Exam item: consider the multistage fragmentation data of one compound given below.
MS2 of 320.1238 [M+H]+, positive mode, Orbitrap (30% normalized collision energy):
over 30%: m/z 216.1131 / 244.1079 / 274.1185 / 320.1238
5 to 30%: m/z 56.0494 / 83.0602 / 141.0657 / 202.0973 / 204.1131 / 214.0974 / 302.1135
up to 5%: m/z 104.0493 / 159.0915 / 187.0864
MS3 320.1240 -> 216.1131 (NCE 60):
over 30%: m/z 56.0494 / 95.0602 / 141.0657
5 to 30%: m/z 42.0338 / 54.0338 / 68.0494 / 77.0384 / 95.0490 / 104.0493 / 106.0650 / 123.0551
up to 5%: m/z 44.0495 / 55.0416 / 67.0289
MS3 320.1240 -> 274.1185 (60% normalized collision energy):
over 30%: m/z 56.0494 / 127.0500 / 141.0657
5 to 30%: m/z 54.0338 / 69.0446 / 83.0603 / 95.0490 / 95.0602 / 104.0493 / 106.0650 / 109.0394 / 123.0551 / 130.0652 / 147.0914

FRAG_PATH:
C15H18N3O5+ -(C3H4O4)-> C12H14N3O+
C15H18N3O5+ -(CH2O2)-> C14H16N3O3+
Question: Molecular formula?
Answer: C15H17N3O5
Question: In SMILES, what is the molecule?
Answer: Cc1c(NC(=O)COCC(=O)O)c(=O)n(-c2ccccc2)n1C
